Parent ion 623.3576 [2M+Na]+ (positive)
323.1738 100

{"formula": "C18H24N2O2", "fragments": "323.1738 C18H24N2NaO2+", "instrument": "Bruker timsTOF Pro 2", "collision_energy": "40 eV", "ccs": "245.5"}
